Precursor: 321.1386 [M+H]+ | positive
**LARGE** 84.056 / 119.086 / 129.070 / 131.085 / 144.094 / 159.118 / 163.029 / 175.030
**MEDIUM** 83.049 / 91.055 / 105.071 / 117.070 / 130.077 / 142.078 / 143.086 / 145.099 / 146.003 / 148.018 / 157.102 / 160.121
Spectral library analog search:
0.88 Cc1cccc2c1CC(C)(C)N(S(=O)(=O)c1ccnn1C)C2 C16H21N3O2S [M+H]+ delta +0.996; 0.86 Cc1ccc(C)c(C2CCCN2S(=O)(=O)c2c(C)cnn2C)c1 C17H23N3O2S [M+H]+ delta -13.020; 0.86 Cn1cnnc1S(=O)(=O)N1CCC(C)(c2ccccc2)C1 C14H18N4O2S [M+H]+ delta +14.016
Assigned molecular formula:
C15H20N4O2S
Main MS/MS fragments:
159.118 C12H15+, 144.094 C11H12+, 131.085 C10H11+
Name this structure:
3-{[3-(2,4-dimethylphenyl)pyrrolidin-1-yl]sulfonyl}-4-methyl-4H-1,2,4-triazole
Can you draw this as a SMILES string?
Cc1ccc(C2CCN(S(=O)(=O)c3nncn3C)C2)c(C)c1
Instrument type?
Bruker timsTOF Pro 2
Energy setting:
40 eV
CCS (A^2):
165.2
